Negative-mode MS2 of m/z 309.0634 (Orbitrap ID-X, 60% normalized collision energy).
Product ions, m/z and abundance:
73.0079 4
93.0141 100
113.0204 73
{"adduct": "[M-H]-", "neutral_mass": "310.0700", "formula": "C13H12F2N4OS", "rdbe": "9", "smiles": "Cc1nnc(N2CC(NC(=O)c3c(F)cccc3F)C2)s1"}
